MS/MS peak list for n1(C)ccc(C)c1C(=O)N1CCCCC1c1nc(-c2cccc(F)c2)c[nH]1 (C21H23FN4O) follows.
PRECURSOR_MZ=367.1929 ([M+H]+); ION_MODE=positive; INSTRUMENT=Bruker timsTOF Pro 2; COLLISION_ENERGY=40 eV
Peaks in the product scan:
(94.066 4%)
(96.081 4%) C6H10N+
(122.061 100%) C7H8NO+
(229.114 3%) C14H14FN2+
(272.120 10%) C15H15FN3O+
